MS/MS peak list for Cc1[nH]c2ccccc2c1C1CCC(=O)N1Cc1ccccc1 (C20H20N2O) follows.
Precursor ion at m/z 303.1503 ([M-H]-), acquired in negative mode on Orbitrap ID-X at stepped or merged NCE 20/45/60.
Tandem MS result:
303.1502,100(C20H19N2O-) 170.0966,34(C12H12N-) 142.0656,4(C10H8N-) 155.0735,3(C11H9N-) 168.0814,3(C12H10N-) 169.0888,2(C12H11N-)
